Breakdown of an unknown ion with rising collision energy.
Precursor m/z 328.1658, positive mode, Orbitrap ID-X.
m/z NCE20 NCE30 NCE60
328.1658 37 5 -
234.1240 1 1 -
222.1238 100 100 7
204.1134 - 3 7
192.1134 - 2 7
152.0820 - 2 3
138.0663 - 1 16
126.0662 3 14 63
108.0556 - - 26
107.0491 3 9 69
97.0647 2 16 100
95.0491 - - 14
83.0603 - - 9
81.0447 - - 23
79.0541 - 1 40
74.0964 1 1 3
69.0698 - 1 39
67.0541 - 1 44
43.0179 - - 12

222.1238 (C11H16N3O2+) rules the low-energy spectrum, and 97.0647 (C6H9O+) rules the high-energy one.
Precursor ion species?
[M+H]+
Formula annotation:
C18H21N3O3
Inferred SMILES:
OCc1ccnc(N2Cc3ccccc3OC3(CCOCC3)C2)n1
